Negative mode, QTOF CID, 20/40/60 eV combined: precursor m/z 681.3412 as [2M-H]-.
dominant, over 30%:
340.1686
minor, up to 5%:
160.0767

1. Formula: C19H23N3O3
2. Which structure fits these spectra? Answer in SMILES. CC1(C)C(=O)Nc2cc(C(=O)NC3CCC(=O)NC3C3CC3)ccc21
